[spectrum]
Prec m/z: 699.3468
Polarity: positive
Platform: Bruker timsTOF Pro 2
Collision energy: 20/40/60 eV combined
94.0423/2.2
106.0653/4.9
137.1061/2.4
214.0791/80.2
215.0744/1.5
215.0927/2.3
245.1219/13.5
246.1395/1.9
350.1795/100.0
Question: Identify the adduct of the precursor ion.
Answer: [2M+H]+
Question: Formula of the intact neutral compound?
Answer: C17H21F2N5O
Question: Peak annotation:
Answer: 106.0653 C7H8N+
Question: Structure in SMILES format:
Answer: c12c(C(=O)N(C)C(C)c3cccnc3)cnn1C(C(F)F)CC(C)N2
